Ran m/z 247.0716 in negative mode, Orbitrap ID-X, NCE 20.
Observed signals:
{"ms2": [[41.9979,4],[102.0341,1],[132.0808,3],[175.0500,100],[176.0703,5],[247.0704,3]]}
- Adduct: [M-H]-
- Neutral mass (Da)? 248.0797
- Deduce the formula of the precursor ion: C12H11N2O4-
- Note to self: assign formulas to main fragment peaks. 176.0703 C10H10NO2-; 175.0500 C9H7N2O2-; 41.9979 CNO-
- What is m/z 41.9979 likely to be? CNO-
- Lost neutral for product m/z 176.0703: C2HNO2
- Fingerprint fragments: 41.9979 = cyanate
- Suggest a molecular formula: C12H12N2O4
- RDB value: 8
- Assign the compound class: Imidazolidines
- Which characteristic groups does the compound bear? carboxylic acid, imide, urea, benzene ring
- SMILES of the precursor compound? O=C(O)CCC1(c2ccccc2)NC(=O)NC1=O
- Name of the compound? 3-(2,5-dioxo-4-phenylimidazolidin-4-yl)propanoic acid
